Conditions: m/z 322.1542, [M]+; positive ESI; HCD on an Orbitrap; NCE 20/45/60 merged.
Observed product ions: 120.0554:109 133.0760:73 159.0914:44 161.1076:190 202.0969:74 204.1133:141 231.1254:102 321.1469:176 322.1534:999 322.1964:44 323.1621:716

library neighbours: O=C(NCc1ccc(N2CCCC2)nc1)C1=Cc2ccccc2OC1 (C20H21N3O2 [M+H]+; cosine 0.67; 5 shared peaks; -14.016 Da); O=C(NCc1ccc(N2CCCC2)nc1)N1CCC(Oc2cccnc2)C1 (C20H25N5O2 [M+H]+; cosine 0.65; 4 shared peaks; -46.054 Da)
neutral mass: 322.1542
candidate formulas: C14H27FN2OS2 (-0.4 ppm), C9H20ClFN10 (+0.8 ppm), C17H18N6O (+1.7 ppm), C9H22N8O3S (+3.7 ppm); 21 CHNOPSFCl formulas within 5 ppm
formula: C17H18N6O
precursor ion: C17H18N6O+
smiles: C1CCN(c2cc(CNC(=O)c3ccc4nccn4n3)ccn2)C1
